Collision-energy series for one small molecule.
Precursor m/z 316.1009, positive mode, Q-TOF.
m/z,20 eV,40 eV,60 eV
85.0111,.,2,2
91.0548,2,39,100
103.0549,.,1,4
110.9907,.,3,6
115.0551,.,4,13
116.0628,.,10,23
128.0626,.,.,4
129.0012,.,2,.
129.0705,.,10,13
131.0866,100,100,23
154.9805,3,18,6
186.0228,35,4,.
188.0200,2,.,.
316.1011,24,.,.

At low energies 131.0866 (C10H11+) dominates the spectrum; 91.0548 (C7H7+) does so at high energies.
1. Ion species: [M+H]+
2. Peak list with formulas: 186.0228 C7H8NO3S+, 154.9805 C6H3O3S+, 131.0866 C10H11+, 129.0705 C10H9+, 116.0628 C9H8+, 115.0551 C9H7+, 91.0548 C7H7+
3. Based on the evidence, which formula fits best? C17H17NO3S
4. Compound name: 5-[methyl(1,2,3,4-tetrahydronaphthalen-2-yl)carbamoyl]thiophene-2-carboxylic acid
5. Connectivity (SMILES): CN(C(=O)c1ccc(C(=O)O)s1)C1CCc2ccccc2C1
